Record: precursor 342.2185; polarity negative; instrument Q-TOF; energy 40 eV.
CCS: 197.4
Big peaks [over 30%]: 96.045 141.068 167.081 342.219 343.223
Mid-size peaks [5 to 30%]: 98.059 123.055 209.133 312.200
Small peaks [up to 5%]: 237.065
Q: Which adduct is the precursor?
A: [M-H]-
Q: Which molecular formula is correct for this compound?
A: C20H29N3O2
Q: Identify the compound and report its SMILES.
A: CC1CC(NC(=O)C2CCCC(=O)N2)CC(C)N1Cc1ccccc1
